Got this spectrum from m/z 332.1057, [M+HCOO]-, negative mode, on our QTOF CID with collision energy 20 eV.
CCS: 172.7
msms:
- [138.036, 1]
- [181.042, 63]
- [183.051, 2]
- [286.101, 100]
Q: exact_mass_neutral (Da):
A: 287.1070
Q: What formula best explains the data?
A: C15H14FN3O2
Q: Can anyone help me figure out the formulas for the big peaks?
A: 286.101 C15H13FN3O2-; 181.042 C8H6FN2O2-
Q: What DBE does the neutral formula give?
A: 10
Q: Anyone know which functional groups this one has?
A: amide, benzene ring, pyridine, aryl fluoride
Q: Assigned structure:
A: c1(C(=O)NCCc2ccccn2)cc(F)cc(C(N)=O)c1
